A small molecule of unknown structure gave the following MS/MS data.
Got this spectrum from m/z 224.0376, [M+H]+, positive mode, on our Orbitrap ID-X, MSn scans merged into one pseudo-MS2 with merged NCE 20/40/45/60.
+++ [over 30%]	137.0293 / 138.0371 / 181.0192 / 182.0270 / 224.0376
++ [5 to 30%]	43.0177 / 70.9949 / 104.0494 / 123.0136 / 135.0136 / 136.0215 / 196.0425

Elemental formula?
C10H9NO3S
Substructures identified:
carboxylic acid; furan; thiazole
Any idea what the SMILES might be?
Cc1ccc(-c2nc(C)c(C(=O)O)s2)o1
